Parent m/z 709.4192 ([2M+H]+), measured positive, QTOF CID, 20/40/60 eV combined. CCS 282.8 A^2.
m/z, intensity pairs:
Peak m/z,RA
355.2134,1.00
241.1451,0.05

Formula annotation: C20H26N4O2. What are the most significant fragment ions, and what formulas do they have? 355.2134 C20H27N4O2+, 241.1451 C14H17N4+. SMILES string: CC(OC1CCCC1)C(=O)Nc1ccc(-c2nnc3n2CCCC3)cc1.
